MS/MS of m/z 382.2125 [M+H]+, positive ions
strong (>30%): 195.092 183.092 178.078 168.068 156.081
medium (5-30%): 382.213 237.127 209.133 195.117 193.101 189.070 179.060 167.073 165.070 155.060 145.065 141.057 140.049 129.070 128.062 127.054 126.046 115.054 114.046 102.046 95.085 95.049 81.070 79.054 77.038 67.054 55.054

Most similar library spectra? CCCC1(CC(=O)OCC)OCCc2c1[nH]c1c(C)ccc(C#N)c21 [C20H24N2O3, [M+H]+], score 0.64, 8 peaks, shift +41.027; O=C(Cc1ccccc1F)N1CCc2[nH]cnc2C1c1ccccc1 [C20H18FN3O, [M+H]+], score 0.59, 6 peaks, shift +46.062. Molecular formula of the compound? C22H27N3O3. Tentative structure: COC(=O)CC1CCC(c2ccc(-c3nc(C(N)=O)c(C)nc3C)cc2)CC1. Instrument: Orbitrap ID-X, MSn scans merged into one pseudo-MS2. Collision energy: stepped or merged NCE 20/40/45/60.
